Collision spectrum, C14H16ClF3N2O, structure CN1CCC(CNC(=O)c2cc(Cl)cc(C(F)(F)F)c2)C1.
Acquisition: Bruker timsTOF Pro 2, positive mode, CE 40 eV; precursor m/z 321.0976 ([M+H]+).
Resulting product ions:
70.0662 24
84.0820 86
96.0818 173
98.0972 195
178.9880 156
193.0032 108
206.9829 999
220.0140 111
321.0976 133
CCS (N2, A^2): 176.6
